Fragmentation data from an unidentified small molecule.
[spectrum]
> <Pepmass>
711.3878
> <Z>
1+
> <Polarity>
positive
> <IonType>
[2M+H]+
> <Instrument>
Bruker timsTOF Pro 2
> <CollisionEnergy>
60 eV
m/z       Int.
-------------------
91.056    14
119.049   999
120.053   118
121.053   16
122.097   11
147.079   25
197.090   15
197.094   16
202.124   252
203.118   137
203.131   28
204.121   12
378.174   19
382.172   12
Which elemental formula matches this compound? C20H25N3O3. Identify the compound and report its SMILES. Cc1cccc(C(=O)N2CCCCC2c2nnc(C3CCOCC3)o2)c1. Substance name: 1-(3-methylbenzoyl)-2-[5-(oxan-4-yl)-1,3,4-oxadiazol-2-yl]piperidine.
